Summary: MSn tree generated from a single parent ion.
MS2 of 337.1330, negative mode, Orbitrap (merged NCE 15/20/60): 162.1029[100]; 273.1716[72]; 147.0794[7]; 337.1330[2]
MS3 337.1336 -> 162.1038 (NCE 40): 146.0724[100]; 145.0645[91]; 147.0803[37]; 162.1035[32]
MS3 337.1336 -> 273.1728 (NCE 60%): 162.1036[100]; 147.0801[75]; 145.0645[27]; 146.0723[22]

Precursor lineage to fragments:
C15H21N4O3S- -(C6H9NO3S)-> C9H12N3-
C15H21N4O3S- -(O2S)-> C15H21N4O-
{"adduct": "[M-H]-", "formula": "C15H22N4O3S", "smiles": "Cc1cc2c(cc1NC(=O)NC1CCCC1)N(C)S(=O)(=O)N2C"}
